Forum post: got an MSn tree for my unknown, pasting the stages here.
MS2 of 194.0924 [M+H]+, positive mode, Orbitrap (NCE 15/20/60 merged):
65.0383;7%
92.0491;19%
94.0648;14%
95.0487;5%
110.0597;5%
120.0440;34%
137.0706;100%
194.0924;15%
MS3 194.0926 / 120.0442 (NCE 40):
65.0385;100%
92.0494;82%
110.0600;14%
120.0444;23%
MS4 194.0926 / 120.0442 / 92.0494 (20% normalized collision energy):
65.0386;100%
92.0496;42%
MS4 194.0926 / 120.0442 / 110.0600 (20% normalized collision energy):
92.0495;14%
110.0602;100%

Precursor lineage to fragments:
C9H12N3O2+, minus C2H6N2O gives C7H6NO+, minus CO gives C6H6N+
Best-fit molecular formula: C9H11N3O2
Best-matching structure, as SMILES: NCC(=O)Nc1ccc(C(N)=O)cc1
Title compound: 4-(2-aminoacetamido)benzamide
